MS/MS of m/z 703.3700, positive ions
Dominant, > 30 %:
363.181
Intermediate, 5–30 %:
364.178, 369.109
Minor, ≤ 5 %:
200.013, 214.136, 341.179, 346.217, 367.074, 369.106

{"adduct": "[2M+Na]+", "neutral_mass": "340.1899", "formula": "C19H24N4O2", "precursor_ion": "C38H48N8NaO4+", "fragments": "214.136 C13H16N3+", "groups": "amide; phenol; aniline nitrogen; benzene ring; piperazine; pyrazole", "smiles": "Cn1ncc2c1CC(C(=O)N1CCN(c3ccccc3O)CC1)CC2", "name": "2-[4-(1-methyl-4,5,6,7-tetrahydro-1H-indazole-6-carbonyl)piperazin-1-yl]phenol", "instrument": "Bruker timsTOF Pro 2", "collision_energy": "20/40/60 eV combined"}
